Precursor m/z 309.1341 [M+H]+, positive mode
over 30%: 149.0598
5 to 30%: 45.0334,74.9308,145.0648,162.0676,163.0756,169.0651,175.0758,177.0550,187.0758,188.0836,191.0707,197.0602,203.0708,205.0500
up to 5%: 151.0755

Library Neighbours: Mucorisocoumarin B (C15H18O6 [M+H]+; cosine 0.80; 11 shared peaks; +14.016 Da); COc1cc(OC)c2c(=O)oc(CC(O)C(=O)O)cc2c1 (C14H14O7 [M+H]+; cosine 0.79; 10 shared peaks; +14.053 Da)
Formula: C16H20O6
Fragments: 205.0500 C11H9O4+; 203.0708 C12H11O3+; 197.0602 C13H9O2+; 191.0707 C11H11O3+; 177.0550 C10H9O3+; 163.0756 C10H11O2+; 149.0598 C9H9O2+; 45.0334 C2H5O+
Class: Phenylpropanoids and polyketides > Isocoumarins and derivatives
Smiles: COc1cc(OC)c2c(=O)oc(CC(O)CC(C)O)cc2c1
Instrument: Orbitrap ID-X
Collision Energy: NCE 60
